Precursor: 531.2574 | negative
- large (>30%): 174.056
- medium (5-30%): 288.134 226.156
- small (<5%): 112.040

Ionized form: [M+HCOO]-. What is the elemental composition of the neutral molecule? C24H34N6O5. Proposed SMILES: O=C(C)NC(CC(C)C)C(=O)NC(CCCN=C(N)N)C(=O)Nc1ccc2c(C)cc(=O)oc2c1. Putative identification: Ac-Leu-Arg-AMC. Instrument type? Orbitrap ID-X. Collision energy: NCE 60%.
